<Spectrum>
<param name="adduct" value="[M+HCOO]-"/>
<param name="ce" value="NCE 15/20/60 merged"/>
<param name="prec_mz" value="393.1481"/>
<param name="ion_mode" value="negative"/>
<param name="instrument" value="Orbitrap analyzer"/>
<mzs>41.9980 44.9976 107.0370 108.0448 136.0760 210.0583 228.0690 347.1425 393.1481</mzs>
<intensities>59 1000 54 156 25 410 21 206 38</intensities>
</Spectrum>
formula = C18H24N2O3S
fragments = 347.1425 C18H23N2O3S-, 210.0583 C10H12NO2S-, 108.0448 C6H6NO-
diagnostic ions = 41.9980 = cyanate
smiles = C(O)CC(CCNC(=O)Nc1ccccc1OCC)c1cccs1
